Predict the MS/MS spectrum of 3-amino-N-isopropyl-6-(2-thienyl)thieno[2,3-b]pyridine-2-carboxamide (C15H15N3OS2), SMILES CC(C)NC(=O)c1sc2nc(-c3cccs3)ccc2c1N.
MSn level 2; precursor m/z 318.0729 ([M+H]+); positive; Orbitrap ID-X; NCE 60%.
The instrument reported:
{160.0216, 21},
{187.0324, 150} C10H7N2S+,
{198.0245, 28} C11H6N2S+,
{203.9936, 399},
{206.0094, 68},
{228.9889, 37} C11H5N2S2+,
{231.0046, 1000} C11H7N2S2+,
{233.0203, 70} C11H9N2S2+,
{258.9993, 242} C12H7N2OS2+
